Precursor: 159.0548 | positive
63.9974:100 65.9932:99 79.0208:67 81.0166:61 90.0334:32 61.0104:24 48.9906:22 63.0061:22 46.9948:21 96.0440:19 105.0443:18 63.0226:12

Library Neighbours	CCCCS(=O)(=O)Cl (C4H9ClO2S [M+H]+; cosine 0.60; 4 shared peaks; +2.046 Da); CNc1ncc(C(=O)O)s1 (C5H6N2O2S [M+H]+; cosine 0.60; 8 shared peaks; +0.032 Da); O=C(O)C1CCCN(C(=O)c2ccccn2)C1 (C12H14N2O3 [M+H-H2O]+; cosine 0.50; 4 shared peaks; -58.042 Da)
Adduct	[M+H-H2O]+
Candidate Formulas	C4H9ClN6 (+2.1 ppm), C9H8N2O2 (-2.8 ppm)
Formula	C9H8N2O2
Smiles	Cc1nc(C(=O)O)c2ccccn12
Name	3-methylimidazo[1,5-a]pyridine-1-carboxylic acid
Instrument	Orbitrap ID-X
Collision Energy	60% (normalized)
